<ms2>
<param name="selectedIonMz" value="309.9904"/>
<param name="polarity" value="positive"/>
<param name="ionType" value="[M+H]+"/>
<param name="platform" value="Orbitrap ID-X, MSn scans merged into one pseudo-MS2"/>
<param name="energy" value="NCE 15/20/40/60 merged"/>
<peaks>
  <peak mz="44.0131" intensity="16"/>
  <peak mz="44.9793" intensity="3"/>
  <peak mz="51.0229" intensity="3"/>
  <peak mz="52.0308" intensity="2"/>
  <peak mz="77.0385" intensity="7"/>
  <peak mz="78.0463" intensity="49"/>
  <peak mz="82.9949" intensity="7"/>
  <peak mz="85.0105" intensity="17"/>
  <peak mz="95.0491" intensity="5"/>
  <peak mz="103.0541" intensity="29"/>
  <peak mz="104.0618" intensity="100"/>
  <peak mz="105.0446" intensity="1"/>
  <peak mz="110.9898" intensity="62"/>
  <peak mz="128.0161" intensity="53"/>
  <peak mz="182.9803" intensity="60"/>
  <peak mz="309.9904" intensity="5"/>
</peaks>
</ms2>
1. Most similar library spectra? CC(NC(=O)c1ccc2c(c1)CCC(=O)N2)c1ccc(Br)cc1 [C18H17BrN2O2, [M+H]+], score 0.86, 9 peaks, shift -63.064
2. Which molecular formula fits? C13H12BrNOS
3. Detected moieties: amide; benzene ring; thiophene; aryl bromide
4. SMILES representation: CC(NC(=O)c1cccs1)c1ccc(Br)cc1
5. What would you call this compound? N-[1-(4-bromophenyl)ethyl]thiophene-2-carboxamide
